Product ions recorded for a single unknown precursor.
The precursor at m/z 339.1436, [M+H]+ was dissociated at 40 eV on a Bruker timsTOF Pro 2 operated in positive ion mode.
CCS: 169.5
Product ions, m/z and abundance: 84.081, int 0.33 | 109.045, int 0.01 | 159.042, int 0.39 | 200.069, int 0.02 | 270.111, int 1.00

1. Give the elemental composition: C16H17F3N4O
2. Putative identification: 1-[(2S)-2-[(1H-1,2,3-triazol-1-yl)methyl]pyrrolidin-1-yl]-2-[2-(trifluoromethyl)phenyl]ethan-1-one
3. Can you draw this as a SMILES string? O=C(Cc1ccccc1C(F)(F)F)N1CCCC1Cn1ccnn1
